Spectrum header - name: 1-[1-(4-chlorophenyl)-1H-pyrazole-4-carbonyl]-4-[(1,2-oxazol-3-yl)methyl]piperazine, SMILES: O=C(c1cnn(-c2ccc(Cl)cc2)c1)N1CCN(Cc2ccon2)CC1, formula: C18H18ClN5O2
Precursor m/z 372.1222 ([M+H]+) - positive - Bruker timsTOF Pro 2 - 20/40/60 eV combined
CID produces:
- Tall: 205.017
- Medium: 372.124	150.011	142.053
- Short: 111.000	138.011	177.022	178.006	163.006
